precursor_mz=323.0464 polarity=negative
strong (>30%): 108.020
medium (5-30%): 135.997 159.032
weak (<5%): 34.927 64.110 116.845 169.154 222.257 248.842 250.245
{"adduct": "[M-H]-", "candidate_formulas": "C15H9ClN6O (+3.2 ppm), C11H14ClFN2O6 (+3.8 ppm), C13H19ClFO2PS (+6.4 ppm), C20H8F4 (-7.8 ppm), C9H13F5N2O3S (-9.3 ppm); 98 CHNOPSFCl formulas within 10 ppm", "formula": "C15H9ClN6O", "precursor_ion": "C15H8ClN6O-", "smiles": "n1cccnc1-n1cc(NC(=O)c2cc(C#N)ccc2Cl)cn1", "instrument": "Bruker timsTOF Pro 2", "collision_energy": "60 eV", "ccs": "177.5"}
